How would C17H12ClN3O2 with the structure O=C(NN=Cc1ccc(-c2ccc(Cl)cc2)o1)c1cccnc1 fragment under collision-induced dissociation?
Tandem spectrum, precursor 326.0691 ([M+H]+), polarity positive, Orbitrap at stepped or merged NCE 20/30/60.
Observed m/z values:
	78.0335 [15.3] C5H4N+
	80.0493 [41.5] C5H6N+
	106.0286 [34.8] C6H4NO+
	121.0394 [18.2] C6H5N2O+
	148.0504 [25.7] C7H6N3O+
	149.0151 [47.8] C9H6Cl+
	204.0212 [20.9] C11H7ClNO+
	326.0690 [100.0] C17H13ClN3O2+
